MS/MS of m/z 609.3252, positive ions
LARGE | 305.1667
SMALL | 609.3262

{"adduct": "[2M+H]+", "neutral_mass": "304.1587", "formula": "C17H21FN2O2", "instrument": "Bruker timsTOF Pro 2", "collision_energy": "20 eV", "ccs": "232.2"}
